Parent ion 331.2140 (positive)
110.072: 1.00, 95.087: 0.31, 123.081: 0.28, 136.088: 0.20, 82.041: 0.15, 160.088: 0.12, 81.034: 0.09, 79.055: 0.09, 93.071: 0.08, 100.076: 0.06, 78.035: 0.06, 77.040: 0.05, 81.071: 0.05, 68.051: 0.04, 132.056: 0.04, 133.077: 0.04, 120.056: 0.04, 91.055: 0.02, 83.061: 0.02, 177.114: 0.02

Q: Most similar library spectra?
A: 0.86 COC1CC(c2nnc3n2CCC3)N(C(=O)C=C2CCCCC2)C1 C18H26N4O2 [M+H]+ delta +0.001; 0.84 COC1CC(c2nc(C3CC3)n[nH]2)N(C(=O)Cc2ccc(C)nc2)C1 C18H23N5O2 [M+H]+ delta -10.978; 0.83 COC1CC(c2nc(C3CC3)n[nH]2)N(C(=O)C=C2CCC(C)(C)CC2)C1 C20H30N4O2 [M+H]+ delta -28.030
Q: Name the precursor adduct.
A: [M+H]+
Q: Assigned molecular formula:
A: C18H26N4O2
Q: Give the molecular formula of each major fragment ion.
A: 123.081 C8H11O+, 110.072 C5H8N3+, 95.087 C7H11+
Q: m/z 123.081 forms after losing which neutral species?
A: C10H16N4O
Q: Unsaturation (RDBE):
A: 8
Q: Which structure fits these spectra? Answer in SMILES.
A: COC1CC(c2nc(C3CC3)n[nH]2)N(C(=O)C=C2CCCCC2)C1
Q: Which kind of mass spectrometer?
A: Bruker timsTOF Pro 2
Q: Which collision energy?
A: 60 eV
Q: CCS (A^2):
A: 184.8
